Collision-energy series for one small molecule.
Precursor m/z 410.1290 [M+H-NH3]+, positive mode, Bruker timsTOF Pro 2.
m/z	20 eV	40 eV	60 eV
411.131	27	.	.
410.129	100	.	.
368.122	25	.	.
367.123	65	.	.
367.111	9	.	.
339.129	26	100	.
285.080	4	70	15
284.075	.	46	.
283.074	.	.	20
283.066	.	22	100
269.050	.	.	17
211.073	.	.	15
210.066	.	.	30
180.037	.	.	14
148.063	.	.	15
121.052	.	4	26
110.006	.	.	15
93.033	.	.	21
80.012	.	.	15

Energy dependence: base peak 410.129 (C20H20N5O3S+) at low CE -> 283.066 (C14H11N4OS+) at high CE.
1. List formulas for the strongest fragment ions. 367.123 C19H19N4O2S+, 339.129 C18H19N4OS+, 285.080 C14H13N4OS+, 283.066 C14H11N4OS+, 269.050 C13H9N4OS+, 110.006 C5H4NS+, 93.033 C6H5O+
2. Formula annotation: C20H22N6O3S
3. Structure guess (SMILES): COc1ccc(-n2c(SC(C(=O)NC(N)=O)C(C)C)nnc2-c2ccncc2)cc1
